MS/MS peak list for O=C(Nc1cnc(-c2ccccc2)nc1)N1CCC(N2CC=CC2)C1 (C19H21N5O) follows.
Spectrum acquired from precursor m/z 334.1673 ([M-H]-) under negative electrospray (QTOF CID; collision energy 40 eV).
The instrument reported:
66.0353:45 170.0723:182 196.0519:999 198.0679:54 265.1102:280 332.1523:248 334.1673:79
Collision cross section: 190.7
